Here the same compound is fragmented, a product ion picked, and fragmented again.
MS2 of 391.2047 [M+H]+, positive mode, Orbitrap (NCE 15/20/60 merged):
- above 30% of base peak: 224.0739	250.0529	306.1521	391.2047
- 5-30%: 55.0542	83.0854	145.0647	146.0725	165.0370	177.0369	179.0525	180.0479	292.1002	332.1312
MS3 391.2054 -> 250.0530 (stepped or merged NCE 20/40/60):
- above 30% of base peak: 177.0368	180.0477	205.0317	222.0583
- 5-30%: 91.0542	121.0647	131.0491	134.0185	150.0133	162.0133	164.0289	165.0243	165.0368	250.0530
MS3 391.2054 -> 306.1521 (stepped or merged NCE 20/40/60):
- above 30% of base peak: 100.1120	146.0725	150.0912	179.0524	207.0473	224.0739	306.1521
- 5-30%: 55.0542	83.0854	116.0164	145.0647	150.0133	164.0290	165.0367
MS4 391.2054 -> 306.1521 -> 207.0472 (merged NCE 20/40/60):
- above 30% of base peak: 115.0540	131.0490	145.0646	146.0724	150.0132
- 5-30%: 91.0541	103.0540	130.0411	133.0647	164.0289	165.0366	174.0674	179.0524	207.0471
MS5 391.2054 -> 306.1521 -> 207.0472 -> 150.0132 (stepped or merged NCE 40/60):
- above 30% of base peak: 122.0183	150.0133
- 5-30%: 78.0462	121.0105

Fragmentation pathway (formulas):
C21H31N2O3S+ -(C9H19N)-> C12H12NO3S+
C21H31N2O3S+ -(C4H7NO)-> C17H24NO2S+ -(C6H13N)-> C11H11O2S+
Formula: C21H30N2O3S
Smiles: COc1ccccc1C1C(C(=O)NC(C)C)SCC(=O)N1C1CCCCC1
